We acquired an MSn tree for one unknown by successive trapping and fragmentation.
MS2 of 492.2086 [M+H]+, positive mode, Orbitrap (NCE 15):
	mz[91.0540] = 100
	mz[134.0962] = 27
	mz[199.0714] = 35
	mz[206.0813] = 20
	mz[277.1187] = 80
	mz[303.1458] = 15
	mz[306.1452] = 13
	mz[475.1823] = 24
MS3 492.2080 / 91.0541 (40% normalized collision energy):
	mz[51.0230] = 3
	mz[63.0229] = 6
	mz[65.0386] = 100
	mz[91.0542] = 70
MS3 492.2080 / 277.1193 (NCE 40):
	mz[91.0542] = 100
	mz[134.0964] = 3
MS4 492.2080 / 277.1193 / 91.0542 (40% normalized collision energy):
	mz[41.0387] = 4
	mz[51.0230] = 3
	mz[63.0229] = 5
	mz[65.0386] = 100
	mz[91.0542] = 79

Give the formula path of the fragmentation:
C22H30N5O8+, minus C15H23N5O8 gives C7H7+
C22H30N5O8+, minus C8H13N3O4 gives C14H17N2O4+, minus C7H10N2O4 gives C7H7+
- So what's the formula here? C22H29N5O8
- Resolved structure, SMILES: O=C(NN(CC(N)=O)C(=O)C=CC(=O)OCC)C(C)NC(=O)C(C)NC(=O)OCc1ccccc1
